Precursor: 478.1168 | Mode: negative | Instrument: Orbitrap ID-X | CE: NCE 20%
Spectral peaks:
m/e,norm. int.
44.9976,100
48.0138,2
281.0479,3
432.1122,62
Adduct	[M+HCOO]-
Neutral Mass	433.1193
Formula	C24H20ClN3O3
Precursor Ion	C25H21ClN3O5-
Fragments	432.1122 C24H19ClN3O3-; 44.9976 CHO2-
Smiles	O=C(CCc1c(-c2ccc(Cl)cc2)nc2ccccn12)NCc1ccc2c(c1)OCO2
Name	N-[(2H-1,3-BENZODIOXOL-5-YL)METHYL]-3-[2-(4-CHLOROPHENYL)IMIDAZO[1,2-A]PYRIDIN-3-YL]PROPANAMIDE
